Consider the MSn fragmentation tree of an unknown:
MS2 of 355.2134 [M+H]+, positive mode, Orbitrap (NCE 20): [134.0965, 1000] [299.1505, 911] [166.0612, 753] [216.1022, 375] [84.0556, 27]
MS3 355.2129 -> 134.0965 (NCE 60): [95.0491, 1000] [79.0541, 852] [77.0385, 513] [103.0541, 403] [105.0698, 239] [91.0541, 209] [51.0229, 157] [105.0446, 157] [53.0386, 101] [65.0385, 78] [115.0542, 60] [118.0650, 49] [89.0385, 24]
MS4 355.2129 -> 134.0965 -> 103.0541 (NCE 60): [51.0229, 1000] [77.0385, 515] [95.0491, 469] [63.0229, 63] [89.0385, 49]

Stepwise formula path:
C20H27N4O2+ -(C11H15N3O2)-> C9H12N+ -(CH5N)-> C8H7+
Formula	C20H26N4O2
Smiles	Cc1cccc(N2CC(C(=O)Nc3ccnn3C(C)(C)C)CC2=O)c1C
